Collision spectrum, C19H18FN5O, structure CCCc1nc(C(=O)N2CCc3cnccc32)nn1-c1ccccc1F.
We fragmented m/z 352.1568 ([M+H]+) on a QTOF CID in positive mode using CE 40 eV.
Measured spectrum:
mz,intensity,formula
119.0610,13,
123.0355,4,
135.0357,29,
147.0557,4,C8H7N2O+
163.0305,9,
232.0887,100,C12H11FN3O+
304.1197,2,C17H14N5O+
352.1573,64,C19H19FN5O+
